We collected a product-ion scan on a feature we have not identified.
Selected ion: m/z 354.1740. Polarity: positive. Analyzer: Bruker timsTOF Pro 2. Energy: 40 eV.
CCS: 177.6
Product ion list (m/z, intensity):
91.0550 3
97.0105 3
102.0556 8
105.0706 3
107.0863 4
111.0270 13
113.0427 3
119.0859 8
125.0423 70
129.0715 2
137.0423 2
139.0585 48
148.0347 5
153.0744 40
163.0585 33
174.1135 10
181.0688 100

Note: [M+H]+ assumed; M = 354.1740 - 1.0073 = 353.1667 Da.
Mass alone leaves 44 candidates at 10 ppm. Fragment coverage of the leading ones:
C18H27NO4S +1.8 ppm, 99%
C12H28N5O3PS +4.7 ppm, 90%
C16H24FN5OS -5.2 ppm, 95%
C11H24FN7O3S +6.2 ppm, 91%
C18H28ClN3S -7.1 ppm, 94%
C18H27NO4S (+1.8 ppm, RDBE 6) gives the best fit to the product ions.
How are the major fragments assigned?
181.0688 C10H13OS+, loss of C8H15NO3
174.1135 C8H16NO3+, loss of C10H12OS
163.0585 C10H11S+, loss of C8H17NO4
153.0744 C9H13S+, loss of C9H15NO4
139.0585 C8H11S+, loss of C10H17NO4
125.0423 C7H9S+, loss of C11H19NO4
111.0270 C6H7S+, loss of C12H21NO4
Fragment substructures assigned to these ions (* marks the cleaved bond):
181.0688 *C(=O)CCCc1cc(C)sc1C
174.1135 *N(CCC(=O)O)C1CCOCC1
153.0744 *CCCc1cc(C)sc1C
139.0585 *CCc1cc(C)sc1C
Answer: C18H27NO4S, Cc1cc(CCCC(=O)N(CCC(=O)O)C2CCOCC2)c(C)s1
